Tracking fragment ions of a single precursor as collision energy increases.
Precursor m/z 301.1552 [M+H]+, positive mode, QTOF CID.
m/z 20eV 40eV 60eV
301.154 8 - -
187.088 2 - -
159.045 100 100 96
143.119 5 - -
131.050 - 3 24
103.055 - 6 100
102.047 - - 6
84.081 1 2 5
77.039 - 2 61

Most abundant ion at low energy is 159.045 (C10H7O2+); at high energy it is 103.055 (C8H7+).
Molecular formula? C17H20N2O3
Enter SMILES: Cc1oc2ccccc2c1C(=O)N(C)C1CCCCNC1=O
